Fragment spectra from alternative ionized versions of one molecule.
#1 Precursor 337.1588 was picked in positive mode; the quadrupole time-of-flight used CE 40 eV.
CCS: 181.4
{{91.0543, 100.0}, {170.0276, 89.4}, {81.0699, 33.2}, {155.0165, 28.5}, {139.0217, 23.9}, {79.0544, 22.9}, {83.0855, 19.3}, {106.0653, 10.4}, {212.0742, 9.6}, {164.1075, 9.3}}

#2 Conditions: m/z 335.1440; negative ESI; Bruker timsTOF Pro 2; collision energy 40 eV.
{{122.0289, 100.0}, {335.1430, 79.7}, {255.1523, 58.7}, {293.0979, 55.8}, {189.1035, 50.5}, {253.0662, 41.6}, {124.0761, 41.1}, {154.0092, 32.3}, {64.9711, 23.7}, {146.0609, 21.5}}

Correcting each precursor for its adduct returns 336.1515 from 337.1588 as [M+H]+, 336.1513 from 335.1440 as [M-H]-.
1. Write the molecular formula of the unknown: C17H24N2O3S
2. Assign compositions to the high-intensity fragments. from the [M-H]- precursor, 293.0979 C14H17N2O3S-; 255.1523 C13H23N2OS-; 253.0662 C11H13N2O3S-; 124.0761 C7H10NO-; 122.0289 C3H8NO2S-
3. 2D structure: CC(C)NS(=O)(=O)c1cccc(CNC(=O)CC2C=CCC2)c1
4. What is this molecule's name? 2-(cyclopent-2-en-1-yl)-N-({3-[(propan-2-yl)sulfamoyl]phenyl}methyl)acetamide
